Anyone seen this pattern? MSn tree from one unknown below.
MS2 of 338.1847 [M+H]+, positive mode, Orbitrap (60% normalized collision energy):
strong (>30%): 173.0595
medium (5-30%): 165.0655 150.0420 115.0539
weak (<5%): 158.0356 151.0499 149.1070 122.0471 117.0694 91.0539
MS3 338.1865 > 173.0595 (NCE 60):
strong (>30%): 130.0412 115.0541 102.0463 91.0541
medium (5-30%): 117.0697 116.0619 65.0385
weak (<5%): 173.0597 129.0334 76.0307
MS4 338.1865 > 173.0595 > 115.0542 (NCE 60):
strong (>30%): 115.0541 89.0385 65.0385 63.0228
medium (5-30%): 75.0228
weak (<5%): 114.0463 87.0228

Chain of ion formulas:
C20H24N3O2+ -(C9H15N3)-> C11H9O2+ -(C2H2O2)-> C9H7+
State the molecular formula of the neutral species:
C20H23N3O2
Compound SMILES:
CCc1ccc2occ(C(=O)N3CCCC3c3cn(C)nc3C)c2c1
